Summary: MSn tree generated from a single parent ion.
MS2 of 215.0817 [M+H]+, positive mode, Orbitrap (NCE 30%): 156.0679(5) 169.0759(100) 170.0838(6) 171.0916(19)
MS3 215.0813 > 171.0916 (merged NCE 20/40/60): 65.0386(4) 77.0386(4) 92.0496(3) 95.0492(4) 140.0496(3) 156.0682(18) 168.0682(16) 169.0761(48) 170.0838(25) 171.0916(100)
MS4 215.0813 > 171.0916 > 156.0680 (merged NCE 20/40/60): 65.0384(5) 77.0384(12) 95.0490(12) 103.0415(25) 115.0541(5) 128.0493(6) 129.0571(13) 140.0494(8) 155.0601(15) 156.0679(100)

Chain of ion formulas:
C12H11N2O2+ -(CO2)-> C11H11N2+ -(CH3)-> C10H8N2+
FORMULA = C12H10N2O2
SMILES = C1CC1c1nc2ccccc2nc1C(=O)O
